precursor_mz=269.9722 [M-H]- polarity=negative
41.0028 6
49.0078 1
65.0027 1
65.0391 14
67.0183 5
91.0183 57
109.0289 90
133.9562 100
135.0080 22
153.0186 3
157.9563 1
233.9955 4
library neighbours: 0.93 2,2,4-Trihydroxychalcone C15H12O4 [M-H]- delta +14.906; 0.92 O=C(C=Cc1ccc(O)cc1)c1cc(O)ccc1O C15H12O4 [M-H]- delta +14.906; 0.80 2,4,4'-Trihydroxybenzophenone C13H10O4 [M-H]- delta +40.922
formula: C11H7Cl2NO3
smiles: O=C(c1cc(Cl)c(Cl)[nH]1)c1c(O)cccc1O
name: Pyoluteorin
main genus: Pseudomonas
instrument: Orbitrap ID-X
collision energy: NCE 60
